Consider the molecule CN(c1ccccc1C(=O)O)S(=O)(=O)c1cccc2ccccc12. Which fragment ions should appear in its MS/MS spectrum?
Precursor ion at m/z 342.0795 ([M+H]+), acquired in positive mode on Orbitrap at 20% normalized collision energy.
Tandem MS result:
#Peak m/z, Relative intensity (%), label
151.063, 100, C8H9NO2+
134.060, 77, C8H8NO+
260.107, 35, 
191.016, 3, C10H7O2S+
150.055, 2, C8H8NO2+
324.069, 2, C18H14NO3S+
